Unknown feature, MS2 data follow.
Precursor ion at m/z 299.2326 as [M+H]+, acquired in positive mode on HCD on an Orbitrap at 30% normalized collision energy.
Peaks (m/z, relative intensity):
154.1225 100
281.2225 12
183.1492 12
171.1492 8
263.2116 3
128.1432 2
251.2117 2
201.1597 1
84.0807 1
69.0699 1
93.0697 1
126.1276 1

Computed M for [M+H]+: 299.2326 - 1.0073 = 298.2253
5 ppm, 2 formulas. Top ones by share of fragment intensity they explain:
C16H30N2O3 -1.1 ppm, 98%
C9H27FN8O2 +4.1 ppm, 2%
For C16H30N2O3, m/z 281.2225 corresponds to C16H29N2O2+; C9H27FN8O2 offers no such fragment.
Chosen: C16H30N2O3. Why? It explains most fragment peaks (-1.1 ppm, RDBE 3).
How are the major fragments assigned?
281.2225 C16H29N2O2+, loss of water (H2O)
263.2116 C16H27N2O+, loss of two waters (H4O2)
183.1492 C10H19N2O+, loss of C6H12O2
171.1492 C9H19N2O+, loss of C7H12O2
154.1225 C9H16NO+, loss of C7H15NO2
Matched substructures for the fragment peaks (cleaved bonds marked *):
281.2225 *C1(CCNC(=O)N2CCCC(C)(C)CC2)CCOCC1
183.1492 *CNC(=O)N1CCCC(C)(C)CC1
171.1492 *NC(=O)N1CCCC(C)(C)CC1
154.1225 *C(=O)N1CCCC(C)(C)CC1
This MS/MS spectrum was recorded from CC1(C)CCCN(C(=O)NCCC2(O)CCOCC2)CC1, which has the formula C16H30N2O3.
